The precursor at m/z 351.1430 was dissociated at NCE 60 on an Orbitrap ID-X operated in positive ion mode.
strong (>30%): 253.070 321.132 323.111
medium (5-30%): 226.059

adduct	[M+H]+
neutral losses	C2H4 (ethylene) to 323.111; CH2O (formaldehyde) to 321.132
formula	C17H17F3N4O
smiles	FC(F)(F)c1cc(N2CCC3(CCO3)CC2)nc(-c2ccncc2)n1
